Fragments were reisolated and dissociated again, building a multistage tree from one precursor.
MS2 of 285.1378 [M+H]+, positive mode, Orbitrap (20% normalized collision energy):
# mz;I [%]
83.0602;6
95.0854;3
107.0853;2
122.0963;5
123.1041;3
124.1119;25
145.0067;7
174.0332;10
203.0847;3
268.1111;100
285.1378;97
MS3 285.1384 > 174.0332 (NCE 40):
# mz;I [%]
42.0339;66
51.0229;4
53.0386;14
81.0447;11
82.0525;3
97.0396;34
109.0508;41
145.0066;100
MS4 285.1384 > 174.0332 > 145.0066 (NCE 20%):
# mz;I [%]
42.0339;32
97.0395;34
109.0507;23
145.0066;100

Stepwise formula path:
C12H21N4O2S+ -(C7H13N)-> C5H8N3O2S+ -(CH3N)-> C4H5N2O2S+
1. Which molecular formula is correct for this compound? C12H20N4O2S
2. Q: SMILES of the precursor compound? Cc1[nH]ncc1S(=O)(=O)N1CC2CCCC(N)C2C1
